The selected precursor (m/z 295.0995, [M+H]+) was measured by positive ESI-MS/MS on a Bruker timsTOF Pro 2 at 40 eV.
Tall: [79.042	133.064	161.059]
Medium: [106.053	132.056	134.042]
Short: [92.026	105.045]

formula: C16H11FN4O
name: 3-fluoro-4-{[3-(1H-1,2,4-triazol-1-yl)phenoxy]methyl}benzonitrile
smiles: N#Cc1ccc(COc2cccc(-n3cncn3)c2)c(F)c1
